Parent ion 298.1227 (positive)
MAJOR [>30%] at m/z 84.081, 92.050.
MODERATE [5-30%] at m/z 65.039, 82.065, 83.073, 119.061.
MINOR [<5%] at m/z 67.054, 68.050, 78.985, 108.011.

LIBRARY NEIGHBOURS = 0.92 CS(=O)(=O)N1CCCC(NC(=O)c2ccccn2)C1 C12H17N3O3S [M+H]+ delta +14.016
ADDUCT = [M+H]+
CANDIDATE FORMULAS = C13H19N3O3S (+2.4 ppm), C12H24ClNO3S (-3.8 ppm), C16H15F4N (+4.6 ppm), C8H17F2N7OS (-9.8 ppm); 31 CHNOPSFCl formulas within 10 ppm
FORMULA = C13H19N3O3S
PRECURSOR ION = C13H20N3O3S+
DIAGNOSTIC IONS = 84.081 = tetrahydropyridinium (piperidine type)
RDBE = 6
GROUPS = amide; sulfonamide; pyridine; piperidine
SMILES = Cc1cccc(C(=O)NC2CCCN(S(C)(=O)=O)C2)n1
INSTRUMENT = Bruker timsTOF Pro 2
COLLISION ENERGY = 60 eV
CCS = 164.7
